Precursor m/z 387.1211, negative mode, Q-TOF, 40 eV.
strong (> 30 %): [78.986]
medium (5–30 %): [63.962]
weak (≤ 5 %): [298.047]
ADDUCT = [M+HCOO]-
CANDIDATE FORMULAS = C13H21F3N2O3S (+1.2 ppm), C15H19F5O3 (-7.4 ppm), C9H17F3N8OS (+9.0 ppm), C11H23FN4O3S2 (+9.8 ppm); 72 CHNOPSFCl formulas within 10 ppm
FORMULA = C13H21F3N2O3S
PRECURSOR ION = C14H22F3N2O5S-
FRAGMENTS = 78.986 CH3O2S-, 63.962 O2S-
SMILES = CS(=O)(=O)CC1CCCCN1C(=O)NC1CC(C(F)(F)F)C1
